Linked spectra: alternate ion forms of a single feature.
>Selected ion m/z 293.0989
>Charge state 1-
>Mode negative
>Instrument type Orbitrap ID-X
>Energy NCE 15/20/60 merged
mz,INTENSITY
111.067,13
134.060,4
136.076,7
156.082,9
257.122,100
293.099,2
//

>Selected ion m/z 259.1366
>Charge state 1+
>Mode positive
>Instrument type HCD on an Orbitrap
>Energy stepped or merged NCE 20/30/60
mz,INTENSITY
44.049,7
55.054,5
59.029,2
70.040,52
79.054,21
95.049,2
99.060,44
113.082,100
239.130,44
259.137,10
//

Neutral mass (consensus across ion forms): 258.1295 from 293.0989 as [M+Cl]-, 258.1293 from 259.1366 as [M+H]+
Q: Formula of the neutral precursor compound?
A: C11H16F2N4O
Q: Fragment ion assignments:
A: from the [M+Cl]- precursor, 257.122 C11H15F2N4O-, 111.067 C4H7N4-
Q: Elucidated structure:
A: CN(Cc1ncn[nH]1)C(=O)C1CCC(F)(F)CC1
